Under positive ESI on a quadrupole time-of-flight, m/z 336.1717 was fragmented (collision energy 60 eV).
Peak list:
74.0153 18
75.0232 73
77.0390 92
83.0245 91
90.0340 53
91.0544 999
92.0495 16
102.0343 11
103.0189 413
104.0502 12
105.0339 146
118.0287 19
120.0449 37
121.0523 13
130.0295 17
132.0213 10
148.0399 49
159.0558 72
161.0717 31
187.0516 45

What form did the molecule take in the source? [M+H]+
What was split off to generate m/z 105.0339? C13H17N3O
Diagnostic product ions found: 105.0339 = benzoyl, 91.0544 = benzyl/tropylium, 77.0390 = phenyl
So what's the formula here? C20H21N3O2
Detected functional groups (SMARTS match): amide; benzene ring
Candidate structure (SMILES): Cc1noc(-c2ccc(C(=O)NC(C)CCc3ccccc3)cc2)n1
Known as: 4-(3-methyl-1,2,4-oxadiazol-5-yl)-N-(4-phenylbutan-2-yl)benzamide
